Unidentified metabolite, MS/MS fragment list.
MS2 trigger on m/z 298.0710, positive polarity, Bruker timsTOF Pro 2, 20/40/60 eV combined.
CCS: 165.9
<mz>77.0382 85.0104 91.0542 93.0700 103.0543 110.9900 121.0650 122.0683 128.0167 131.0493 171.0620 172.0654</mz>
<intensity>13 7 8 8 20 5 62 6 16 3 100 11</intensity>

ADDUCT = [M+H]+
FORMULA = C14H13F2NO2S
SMILES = CC(NC(=O)c1ccsc1)c1ccc(OC(F)F)cc1
